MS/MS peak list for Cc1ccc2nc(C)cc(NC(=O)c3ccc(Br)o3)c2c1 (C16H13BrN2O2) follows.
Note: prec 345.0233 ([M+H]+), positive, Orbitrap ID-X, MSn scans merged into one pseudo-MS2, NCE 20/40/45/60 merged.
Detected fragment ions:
strong (>30%): 174.0913 345.0232 [C16H14BrN2O2+]
medium (5-30%): 91.0541 130.0650 131.0728 172.9234 [C5H2BrO2+]
weak (<5%): 66.0099 [C4H2O+] 116.9333 [C3H2Br+] 132.0807 159.0678 171.9393 [C5H3BrNO+] 173.0836 173.1075 [C11H13N2+] 199.0866 [C12H11N2O+]
